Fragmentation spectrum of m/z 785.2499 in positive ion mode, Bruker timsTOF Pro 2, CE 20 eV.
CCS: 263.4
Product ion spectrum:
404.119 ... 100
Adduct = [2M+Na]+
Neutral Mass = 381.1300
Formula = C18H18F3N3O3
